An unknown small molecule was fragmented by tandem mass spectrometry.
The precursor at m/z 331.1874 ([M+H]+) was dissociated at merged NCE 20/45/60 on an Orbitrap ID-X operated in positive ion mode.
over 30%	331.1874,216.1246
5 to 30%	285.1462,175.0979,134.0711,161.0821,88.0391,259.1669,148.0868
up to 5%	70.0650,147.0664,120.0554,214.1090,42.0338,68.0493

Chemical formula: C16H22N6O2
Enter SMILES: CCOC(=O)N1CCN(c2nccnc2-n2nc(C)cc2C)CC1
